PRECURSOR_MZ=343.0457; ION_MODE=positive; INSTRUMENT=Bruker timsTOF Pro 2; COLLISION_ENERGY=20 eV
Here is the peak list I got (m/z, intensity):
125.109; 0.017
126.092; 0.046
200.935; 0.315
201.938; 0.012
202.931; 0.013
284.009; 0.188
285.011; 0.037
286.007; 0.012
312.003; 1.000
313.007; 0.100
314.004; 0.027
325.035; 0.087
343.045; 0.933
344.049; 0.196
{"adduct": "[M+H]+", "formula": "C14H16BrFN2O2", "smiles": "CNC(=O)C1CCCN(C(=O)c2cc(F)cc(Br)c2)C1", "name": "1-(3-bromo-5-fluorobenzoyl)-N-methylpiperidine-3-carboxamide"}
